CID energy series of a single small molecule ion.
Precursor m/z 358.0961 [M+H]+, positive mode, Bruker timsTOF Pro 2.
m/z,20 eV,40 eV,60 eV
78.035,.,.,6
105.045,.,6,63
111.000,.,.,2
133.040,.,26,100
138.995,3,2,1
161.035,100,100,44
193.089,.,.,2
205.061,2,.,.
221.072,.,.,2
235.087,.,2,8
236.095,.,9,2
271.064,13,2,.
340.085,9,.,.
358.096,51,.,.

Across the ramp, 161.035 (C8H5N2O2+) is the base peak at the low end and 133.040 (C7H5N2O+) at the high end.
fragments	161.035 C8H5N2O2+; 133.040 C7H5N2O+; 105.045 C6H5N2+
formula	C18H16ClN3O3
smiles	O=C(c1ccc2[nH]c(=O)[nH]c2c1)N1CCOC(c2ccc(Cl)cc2)C1
